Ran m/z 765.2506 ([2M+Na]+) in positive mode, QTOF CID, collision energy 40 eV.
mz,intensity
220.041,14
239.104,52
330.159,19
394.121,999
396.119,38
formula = C19H21N3O3S
